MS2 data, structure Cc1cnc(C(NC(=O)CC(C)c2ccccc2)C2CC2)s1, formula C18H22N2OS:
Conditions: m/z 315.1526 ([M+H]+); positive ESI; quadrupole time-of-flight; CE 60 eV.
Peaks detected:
73.011	70
77.039	40	C6H5+
78.034	35	C5H4N+
85.011	43
91.055	45	C7H7+
104.050	60
105.070	170	C8H9+
112.022	279	C5H6NS+
117.058	36	C8H7N+
118.065	71	C8H8N+
119.073	44	C8H9N+
136.022	163	C7H6NS+
137.029	999	C7H7NS+
149.030	41	C8H7NS+
150.037	602	C8H8NS+
152.053	219	C8H10NS+
CCS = 172.0
